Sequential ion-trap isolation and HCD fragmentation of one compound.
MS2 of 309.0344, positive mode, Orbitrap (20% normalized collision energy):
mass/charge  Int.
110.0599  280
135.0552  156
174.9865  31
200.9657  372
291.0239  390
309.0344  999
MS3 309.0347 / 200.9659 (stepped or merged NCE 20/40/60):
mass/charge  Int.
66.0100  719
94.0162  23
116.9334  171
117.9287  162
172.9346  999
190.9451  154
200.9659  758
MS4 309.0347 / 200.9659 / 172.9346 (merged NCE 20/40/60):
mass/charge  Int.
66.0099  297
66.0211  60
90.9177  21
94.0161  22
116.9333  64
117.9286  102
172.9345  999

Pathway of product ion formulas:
C12H14BrN4O+, minus C6H8N2 gives C6H6BrN2O+, minus C2H4 gives C4H2BrN2O+
- State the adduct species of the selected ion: [M+H]+
- What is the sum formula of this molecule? C12H13BrN4O
- Give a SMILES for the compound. c1(CNC(=O)c2c(Br)cnn2CC)ccccn1
